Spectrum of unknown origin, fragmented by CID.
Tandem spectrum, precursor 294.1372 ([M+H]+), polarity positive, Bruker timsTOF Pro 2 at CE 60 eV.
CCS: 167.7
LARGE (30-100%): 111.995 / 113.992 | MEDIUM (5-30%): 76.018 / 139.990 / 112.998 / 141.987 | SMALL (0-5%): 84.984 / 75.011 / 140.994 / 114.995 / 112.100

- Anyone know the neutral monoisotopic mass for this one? 293.1295
- Ion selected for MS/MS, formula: C15H21ClN3O+
- Which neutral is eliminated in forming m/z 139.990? C9H18N2
- Best-fit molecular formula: C15H20ClN3O
- Can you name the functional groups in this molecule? amide, tertiary amine, pyridine, aryl chloride
- Proposed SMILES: CC1CN(C(=O)c2cncc(Cl)c2)CCN(C2CC2)C1
